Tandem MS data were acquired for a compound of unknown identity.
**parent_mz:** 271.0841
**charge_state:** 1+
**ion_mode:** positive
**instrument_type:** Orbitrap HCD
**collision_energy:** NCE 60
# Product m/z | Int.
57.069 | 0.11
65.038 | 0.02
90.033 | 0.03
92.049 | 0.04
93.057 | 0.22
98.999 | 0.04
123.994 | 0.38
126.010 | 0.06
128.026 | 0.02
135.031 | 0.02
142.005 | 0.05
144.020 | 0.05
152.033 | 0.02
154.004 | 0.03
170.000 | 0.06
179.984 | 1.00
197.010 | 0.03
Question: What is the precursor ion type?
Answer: [M+H]+
Question: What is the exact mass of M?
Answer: 270.0771
Question: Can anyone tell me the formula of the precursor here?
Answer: C12H16ClN2O3+
Question: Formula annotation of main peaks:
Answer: 179.984 C8H3ClNO2+, 170.000 C7H5ClNO2+, 93.057 C6H7N+, 92.049 C6H6N+, 57.069 C4H9+
Question: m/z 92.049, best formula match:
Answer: C6H6N+
Question: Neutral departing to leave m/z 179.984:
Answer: C4H13NO
Question: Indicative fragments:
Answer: 57.069 = butyl cation
Question: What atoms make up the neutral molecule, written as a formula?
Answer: C12H15ClN2O3
Question: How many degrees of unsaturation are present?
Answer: 6
Question: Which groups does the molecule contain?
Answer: carboxylic acid, urea, benzene ring, aryl chloride
Question: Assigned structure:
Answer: CC(C)(C)NC(=O)Nc1ccc(Cl)c(C(=O)O)c1
